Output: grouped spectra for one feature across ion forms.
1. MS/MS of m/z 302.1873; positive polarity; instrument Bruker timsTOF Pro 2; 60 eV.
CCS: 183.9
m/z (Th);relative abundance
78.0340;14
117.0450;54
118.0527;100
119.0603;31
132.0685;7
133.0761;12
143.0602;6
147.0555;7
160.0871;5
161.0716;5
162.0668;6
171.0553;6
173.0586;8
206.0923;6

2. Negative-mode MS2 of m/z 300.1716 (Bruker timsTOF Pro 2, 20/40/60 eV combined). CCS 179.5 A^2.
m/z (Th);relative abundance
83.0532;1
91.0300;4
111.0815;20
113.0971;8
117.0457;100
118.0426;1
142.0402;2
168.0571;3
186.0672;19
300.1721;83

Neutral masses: 301.1800 from 302.1873 as [M+H]+; 301.1789 from 300.1716 as [M-H]-.
FORMULA: C17H23N3O2
FRAGMENTS: from the [M+H]+ precursor, 171.0553 C10H7N2O+, 147.0555 C8H7N2O+, 119.0603 C7H7N2+, 118.0527 C7H6N2+, 117.0450 C7H5N2+
SMILES: O=C(NCCOC1CCCCCC1)c1ccc2nccn2c1
